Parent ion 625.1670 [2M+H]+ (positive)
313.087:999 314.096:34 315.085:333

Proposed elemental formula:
C13H14ClFN4O2
MS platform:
Bruker timsTOF Pro 2
Which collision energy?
20 eV
Collision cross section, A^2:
248.6
